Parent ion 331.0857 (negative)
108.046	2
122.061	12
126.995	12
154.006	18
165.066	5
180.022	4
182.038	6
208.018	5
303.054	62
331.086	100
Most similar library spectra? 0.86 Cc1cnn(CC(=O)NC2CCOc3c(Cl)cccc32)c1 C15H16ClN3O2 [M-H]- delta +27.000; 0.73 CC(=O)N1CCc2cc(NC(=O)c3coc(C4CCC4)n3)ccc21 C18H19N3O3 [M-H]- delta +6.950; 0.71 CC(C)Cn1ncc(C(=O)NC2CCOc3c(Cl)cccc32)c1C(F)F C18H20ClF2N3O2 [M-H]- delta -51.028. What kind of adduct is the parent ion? [M-H]-. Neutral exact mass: 332.0928. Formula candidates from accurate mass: C17H17ClN2O3 (+0.6 ppm), C11H18F2O9 (+3.3 ppm), C11H17F4N2O3P (+5.1 ppm), C12H17FN4O4S (-7.5 ppm), C15H16ClF3N2O (+8.0 ppm); 79 CHNOPSFCl formulas within 10 ppm. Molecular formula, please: C17H17ClN2O3. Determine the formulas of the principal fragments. 303.054 C15H12ClN2O3-; 154.006 C7H5ClNO-; 126.995 C6H4ClO-. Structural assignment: c1ccn(CC(=O)NC2CCOc3c(Cl)cccc32)c(=O)c1C. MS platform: Bruker timsTOF Pro 2. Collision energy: 20 eV. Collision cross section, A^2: 180.4.
